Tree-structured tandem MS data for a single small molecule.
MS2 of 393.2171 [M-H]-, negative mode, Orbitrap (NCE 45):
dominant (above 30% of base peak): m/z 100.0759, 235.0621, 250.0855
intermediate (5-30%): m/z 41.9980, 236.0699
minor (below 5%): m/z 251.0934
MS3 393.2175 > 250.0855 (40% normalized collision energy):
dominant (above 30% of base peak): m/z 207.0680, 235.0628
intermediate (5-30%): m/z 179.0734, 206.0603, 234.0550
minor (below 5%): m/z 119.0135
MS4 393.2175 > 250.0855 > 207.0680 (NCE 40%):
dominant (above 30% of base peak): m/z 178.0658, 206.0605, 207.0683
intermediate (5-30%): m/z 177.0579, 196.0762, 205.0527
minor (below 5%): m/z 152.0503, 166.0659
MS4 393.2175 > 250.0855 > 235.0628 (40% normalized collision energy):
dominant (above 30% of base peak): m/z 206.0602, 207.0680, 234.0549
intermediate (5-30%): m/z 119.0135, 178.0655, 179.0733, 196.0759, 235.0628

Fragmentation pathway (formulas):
C24H29N2O3- -(C8H17NO)-> C16H12NO2- -(C2H3O)-> C14H9NO-
C24H29N2O3- -(C8H17NO)-> C16H12NO2- -(CH3)-> C15H9NO2-
1. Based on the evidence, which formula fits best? C24H30N2O3
2. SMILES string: CCOc1ccc(C(CNC(=O)CC(C)C)c2c[nH]c3ccccc23)cc1OC
